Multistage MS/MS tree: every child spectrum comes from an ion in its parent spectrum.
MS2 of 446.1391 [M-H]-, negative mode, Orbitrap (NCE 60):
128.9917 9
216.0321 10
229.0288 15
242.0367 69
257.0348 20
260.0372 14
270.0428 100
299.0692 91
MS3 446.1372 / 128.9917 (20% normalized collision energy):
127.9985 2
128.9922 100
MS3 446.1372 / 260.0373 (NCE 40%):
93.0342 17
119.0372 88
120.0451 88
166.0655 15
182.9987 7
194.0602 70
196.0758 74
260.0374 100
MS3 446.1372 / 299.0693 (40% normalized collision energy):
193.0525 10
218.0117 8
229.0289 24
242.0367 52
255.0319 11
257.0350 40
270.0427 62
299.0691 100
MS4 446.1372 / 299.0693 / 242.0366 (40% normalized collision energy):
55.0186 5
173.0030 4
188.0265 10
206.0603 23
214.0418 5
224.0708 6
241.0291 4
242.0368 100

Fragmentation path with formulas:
C24H21ClN5O2-, minus C9H9NO gives C15H12ClN4O-
Q: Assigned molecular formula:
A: C24H22ClN5O2
Q: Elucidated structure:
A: CCc1ccc(NC(=O)N2CCc3nc4cc(-c5ccccc5Cl)[nH]n4c(=O)c3C2)cc1
